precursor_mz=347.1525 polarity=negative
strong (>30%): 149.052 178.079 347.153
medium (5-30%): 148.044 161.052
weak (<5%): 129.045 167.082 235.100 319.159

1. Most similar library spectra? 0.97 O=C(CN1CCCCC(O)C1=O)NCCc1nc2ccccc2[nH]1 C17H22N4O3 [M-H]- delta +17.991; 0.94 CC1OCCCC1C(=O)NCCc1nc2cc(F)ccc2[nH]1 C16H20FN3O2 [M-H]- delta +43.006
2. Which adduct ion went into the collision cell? [M-H]-
3. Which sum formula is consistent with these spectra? C17H21FN4O3
4. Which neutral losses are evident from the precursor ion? CO (carbon monoxide) to 319.159
5. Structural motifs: amide; lactam; alcohol; benzene ring; imidazole; aryl fluoride
6. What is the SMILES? O=C(CN1CCCCC(O)C1=O)NCCc1nc2cc(F)ccc2[nH]1
7. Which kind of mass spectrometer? Bruker timsTOF Pro 2
8. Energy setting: stepped 20/40/60 eV
9. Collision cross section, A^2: 176.4
